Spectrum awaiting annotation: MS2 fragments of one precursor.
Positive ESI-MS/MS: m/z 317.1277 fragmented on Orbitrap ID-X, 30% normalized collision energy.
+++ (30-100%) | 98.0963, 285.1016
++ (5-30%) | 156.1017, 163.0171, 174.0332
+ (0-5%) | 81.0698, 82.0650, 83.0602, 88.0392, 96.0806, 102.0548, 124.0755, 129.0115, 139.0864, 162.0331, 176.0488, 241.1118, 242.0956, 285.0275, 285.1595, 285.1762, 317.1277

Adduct [M+H]+ -> M = 317.1277 - 1.0073 = 316.1204 Da
Of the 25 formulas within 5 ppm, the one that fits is C12H20N4O4S (-0.3 ppm, RDBE 5).
Product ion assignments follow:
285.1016 C11H17N4O3S+, loss of methanol (CH4O)
174.0332 C5H8N3O2S+, loss of C7H13NO2
162.0331 C4H8N3O2S+, loss of C8H13NO2
156.1017 C8H14NO2+, loss of C4H7N3O2S
98.0963 C6H12N+, loss of C6H9N3O4S
The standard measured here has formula C12H20N4O4S and structure COC(=O)N1CCC(CNS(=O)(=O)c2cn(C)cn2)CC1.
